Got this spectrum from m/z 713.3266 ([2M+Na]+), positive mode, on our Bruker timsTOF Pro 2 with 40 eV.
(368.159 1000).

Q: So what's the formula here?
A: C18H23N3O4
Q: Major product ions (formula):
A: 368.159 C18H23N3NaO4+
